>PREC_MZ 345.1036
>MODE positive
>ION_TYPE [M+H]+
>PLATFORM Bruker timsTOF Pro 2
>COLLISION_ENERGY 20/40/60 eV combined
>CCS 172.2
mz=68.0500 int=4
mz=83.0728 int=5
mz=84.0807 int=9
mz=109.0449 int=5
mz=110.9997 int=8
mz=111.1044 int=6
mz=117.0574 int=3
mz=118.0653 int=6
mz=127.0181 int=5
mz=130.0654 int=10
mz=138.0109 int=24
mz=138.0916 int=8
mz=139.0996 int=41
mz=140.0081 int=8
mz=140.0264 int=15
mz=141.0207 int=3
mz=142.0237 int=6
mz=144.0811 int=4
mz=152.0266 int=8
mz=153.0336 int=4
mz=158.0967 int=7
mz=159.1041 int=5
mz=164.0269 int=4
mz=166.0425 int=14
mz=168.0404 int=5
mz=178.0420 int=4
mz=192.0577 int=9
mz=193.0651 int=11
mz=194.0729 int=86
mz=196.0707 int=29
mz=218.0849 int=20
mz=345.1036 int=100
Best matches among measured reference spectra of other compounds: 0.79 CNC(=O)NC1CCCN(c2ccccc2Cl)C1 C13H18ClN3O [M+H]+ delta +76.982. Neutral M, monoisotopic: 344.0961. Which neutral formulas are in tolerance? C15H21ClN2O3S (+0.5 ppm), C13H14F6N2O2 (+1.1 ppm), C12H16N4O8 (-1.4 ppm), C11H14F2N8OS (-4.7 ppm), C21H16N2OS (-5.8 ppm); 94 CHNOPSFCl formulas within 10 ppm. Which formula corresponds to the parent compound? C15H21ClN2O3S. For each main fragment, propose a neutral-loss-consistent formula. 218.0849 C9H16NO3S+; 194.0729 C11H13ClN+; 166.0425 C9H9ClN+; 140.0264 C7H7ClN+; 139.0996 C8H13NO+; 138.0109 C7H5ClN+; 130.0654 C9H8N+; 84.0807 C5H10N+. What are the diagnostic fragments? 84.0807 = tetrahydropyridinium (piperidine type). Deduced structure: CC(C(=O)NC1CCCN(c2ccccc2Cl)C1)S(C)(=O)=O.
